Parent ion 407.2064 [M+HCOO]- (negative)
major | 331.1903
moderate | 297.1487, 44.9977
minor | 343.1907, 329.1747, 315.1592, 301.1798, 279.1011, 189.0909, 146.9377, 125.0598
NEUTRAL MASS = 362.2093
CANDIDATE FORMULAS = C15H31N4O4P (-0.3 ppm), C19H32F2O2S (-2.5 ppm), C21H30O5 (-3.1 ppm), C17H31F5S (+4.2 ppm); 17 CHNOPSFCl formulas within 5 ppm
FORMULA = C21H30O5
CLASS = Lipids and lipid-like molecules > Steroids and steroid derivatives > Hydroxysteroids
NP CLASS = Terpenoids > Steroids > Pregnane steroids
NAME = hydrocortisone
SMILES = CC12CCC(=O)C=C1CCC1C2C(O)CC2(C)C1CCC2(O)C(=O)CO
INSTRUMENT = Orbitrap ID-X
COLLISION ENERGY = NCE 30
